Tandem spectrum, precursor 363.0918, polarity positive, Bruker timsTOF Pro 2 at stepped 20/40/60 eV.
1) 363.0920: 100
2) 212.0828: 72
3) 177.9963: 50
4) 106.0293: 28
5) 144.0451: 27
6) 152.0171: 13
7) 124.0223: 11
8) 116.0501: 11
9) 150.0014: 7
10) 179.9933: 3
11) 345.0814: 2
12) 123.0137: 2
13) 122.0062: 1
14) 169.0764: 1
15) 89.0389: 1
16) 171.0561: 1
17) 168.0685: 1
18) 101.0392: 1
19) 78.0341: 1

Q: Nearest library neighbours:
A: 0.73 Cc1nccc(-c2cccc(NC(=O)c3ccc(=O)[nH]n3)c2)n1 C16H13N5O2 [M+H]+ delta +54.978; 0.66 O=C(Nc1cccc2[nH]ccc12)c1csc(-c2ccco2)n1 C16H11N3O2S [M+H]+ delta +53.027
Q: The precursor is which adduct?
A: [M+H]+
Q: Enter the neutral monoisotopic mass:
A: 362.0837
Q: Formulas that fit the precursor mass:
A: C19H14N4O2S (+2.1 ppm), C18H19ClN2O2S (-2.9 ppm), C8H14ClF3N8O3 (+4.3 ppm), C12H17F3O9 (+5.7 ppm); 134 CHNOPSFCl formulas within 10 ppm
Q: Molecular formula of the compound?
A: C19H14N4O2S
Q: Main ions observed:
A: 212.0828 C12H10N3O+, 177.9963 C8H4NO2S+, 152.0171 C7H6NOS+, 150.0014 C7H4NOS+, 124.0223 C6H6NS+
Q: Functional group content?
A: amide, benzene ring, furan, thiazole, pyrimidine
Q: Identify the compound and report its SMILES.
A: Cc1nccc(-c2cccc(NC(=O)c3csc(-c4ccco4)n3)c2)n1
Q: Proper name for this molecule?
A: 2-(furan-2-yl)-N-[3-(2-methylpyrimidin-4-yl)phenyl]-1,3-thiazole-4-carboxamide
